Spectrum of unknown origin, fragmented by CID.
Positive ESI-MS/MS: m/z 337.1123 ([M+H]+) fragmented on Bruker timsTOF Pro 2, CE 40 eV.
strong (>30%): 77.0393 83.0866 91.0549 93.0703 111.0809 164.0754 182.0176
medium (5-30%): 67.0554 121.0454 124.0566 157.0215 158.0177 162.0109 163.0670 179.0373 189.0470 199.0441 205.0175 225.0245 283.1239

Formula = C17H18ClFN2O2
Smiles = Fc1cccc(Cl)c1CCc1noc(C23CCCC2OCC3)n1
Name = rac-5-[(3aR,6aS)-hexahydro-2H-cyclopenta[b]furan-3a-yl]-3-[2-(2-chloro-6-fluorophenyl)ethyl]-1,2,4-oxadiazole
